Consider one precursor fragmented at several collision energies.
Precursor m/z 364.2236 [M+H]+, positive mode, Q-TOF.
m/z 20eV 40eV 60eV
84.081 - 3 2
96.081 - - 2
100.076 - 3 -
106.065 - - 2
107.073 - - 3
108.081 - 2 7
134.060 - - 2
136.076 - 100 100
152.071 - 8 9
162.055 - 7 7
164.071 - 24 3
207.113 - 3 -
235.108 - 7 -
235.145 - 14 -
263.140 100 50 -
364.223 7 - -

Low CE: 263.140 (C14H19N2O3+) most intense. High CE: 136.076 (C8H10NO+) most intense.
Fragments	263.140 C14H19N2O3+; 235.145 C13H19N2O2+; 164.071 C9H10NO2+; 136.076 C8H10NO+
Formula	C19H29N3O4
Smiles	Cc1cn(C)c(CC(=O)N2CCC(C)(O)C2)c1C(=O)N1CCC(C)(O)C1
